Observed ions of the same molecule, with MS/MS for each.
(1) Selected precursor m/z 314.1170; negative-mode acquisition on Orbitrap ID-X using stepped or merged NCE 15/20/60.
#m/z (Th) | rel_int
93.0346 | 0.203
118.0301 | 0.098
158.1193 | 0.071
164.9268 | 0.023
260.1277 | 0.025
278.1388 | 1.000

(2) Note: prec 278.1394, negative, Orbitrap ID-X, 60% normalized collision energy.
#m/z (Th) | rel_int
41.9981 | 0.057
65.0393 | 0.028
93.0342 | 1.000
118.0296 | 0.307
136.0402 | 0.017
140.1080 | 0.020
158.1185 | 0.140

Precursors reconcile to 279.1476 from 314.1170 as [M+Cl]-, 279.1467 from 278.1394 as [M-H]-.
1. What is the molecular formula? C15H21NO4
2. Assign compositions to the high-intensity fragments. from the [M-H]- precursor, 158.1185 C8H16NO2-, 118.0296 C7H4NO-, 93.0342 C6H5O-, 41.9981 CNO-
3. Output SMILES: O=C(NCCCCCCCC(=O)O)c1ccccc1O
4. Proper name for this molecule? Salcaprozic acid
